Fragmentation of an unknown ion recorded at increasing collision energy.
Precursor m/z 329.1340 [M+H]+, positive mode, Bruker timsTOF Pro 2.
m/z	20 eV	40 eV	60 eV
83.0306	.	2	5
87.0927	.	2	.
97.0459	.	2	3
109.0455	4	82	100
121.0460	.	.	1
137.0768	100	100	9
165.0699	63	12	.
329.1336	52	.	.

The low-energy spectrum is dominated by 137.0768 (C9H10F+), the high-energy spectrum by 109.0455 (C7H6F+).
fragments: 137.0768 C9H10F+; 109.0455 C7H6F+
formula: C15H21FN2O3S
smiles: CC(C)(C(=O)N1CCC(NS(C)(=O)=O)C1)c1cccc(F)c1
